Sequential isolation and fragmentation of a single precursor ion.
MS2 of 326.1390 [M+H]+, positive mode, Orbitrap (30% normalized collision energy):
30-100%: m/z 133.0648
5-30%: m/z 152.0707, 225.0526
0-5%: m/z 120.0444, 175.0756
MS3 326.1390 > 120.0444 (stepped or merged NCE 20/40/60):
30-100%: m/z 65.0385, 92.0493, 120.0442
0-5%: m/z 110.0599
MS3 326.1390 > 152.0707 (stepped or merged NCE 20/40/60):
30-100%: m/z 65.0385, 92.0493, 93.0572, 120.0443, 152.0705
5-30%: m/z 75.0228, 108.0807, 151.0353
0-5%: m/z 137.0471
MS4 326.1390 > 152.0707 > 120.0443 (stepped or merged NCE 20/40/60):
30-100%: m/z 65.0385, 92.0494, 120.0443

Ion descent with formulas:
C19H20NO4+ -(C12H14O3)-> C7H6NO+
C19H20NO4+ -(C11H10O2)-> C8H10NO2+ -(CH4O)-> C7H6NO+
What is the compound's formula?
C19H19NO4
Compound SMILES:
c1c(CCC(=O)Nc2ccc(C(=O)OC)cc2)ccc2c1CCO2
